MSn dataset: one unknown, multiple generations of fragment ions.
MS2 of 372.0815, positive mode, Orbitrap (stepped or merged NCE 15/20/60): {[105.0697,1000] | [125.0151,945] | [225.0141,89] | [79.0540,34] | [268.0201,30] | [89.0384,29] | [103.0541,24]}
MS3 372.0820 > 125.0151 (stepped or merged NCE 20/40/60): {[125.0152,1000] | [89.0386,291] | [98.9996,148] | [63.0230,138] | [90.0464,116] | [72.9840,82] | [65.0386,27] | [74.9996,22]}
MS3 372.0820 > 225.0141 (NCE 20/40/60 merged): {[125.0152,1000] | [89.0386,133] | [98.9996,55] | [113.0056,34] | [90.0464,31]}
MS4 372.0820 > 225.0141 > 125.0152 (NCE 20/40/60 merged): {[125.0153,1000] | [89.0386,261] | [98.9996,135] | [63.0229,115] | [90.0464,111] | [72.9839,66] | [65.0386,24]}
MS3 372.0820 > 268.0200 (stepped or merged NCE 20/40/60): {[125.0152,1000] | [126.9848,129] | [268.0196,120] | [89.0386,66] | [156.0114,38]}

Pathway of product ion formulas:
C20H19ClNO2S+ -(C13H13NO2S)-> C7H6Cl+
C20H19ClNO2S+ -(C9H9NO)-> C11H10ClOS+ -(C4H4OS)-> C7H6Cl+
C20H19ClNO2S+ -(C8H8)-> C12H11ClNO2S+
Question: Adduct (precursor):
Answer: [M+H]+
Question: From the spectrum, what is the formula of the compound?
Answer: C20H18ClNO2S
Question: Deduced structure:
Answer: c1cccc(C(C)NC(=O)c2sccc2OCc2ccc(Cl)cc2)c1
